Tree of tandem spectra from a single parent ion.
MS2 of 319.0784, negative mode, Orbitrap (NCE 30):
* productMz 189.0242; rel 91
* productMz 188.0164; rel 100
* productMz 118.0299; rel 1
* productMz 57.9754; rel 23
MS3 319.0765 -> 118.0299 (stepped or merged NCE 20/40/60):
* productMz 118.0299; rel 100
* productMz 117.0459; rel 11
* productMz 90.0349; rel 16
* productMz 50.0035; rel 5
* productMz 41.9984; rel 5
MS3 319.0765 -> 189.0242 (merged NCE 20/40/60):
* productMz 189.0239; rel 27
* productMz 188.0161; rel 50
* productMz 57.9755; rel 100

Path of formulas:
C16H11N6S- -(C8H6N2)-> C8H5N4S-
adduct	[M-H]-
formula	C16H12N6S
smiles	c1ccc2[nH]c(CSc3n[nH]c4nc5ccccc5n34)nc2c1
name	3-[(1H-benzimidazol-2-ylmethyl)sulfanyl]-9H-[1,2,4]triazolo[4,3-a]benzimidazole
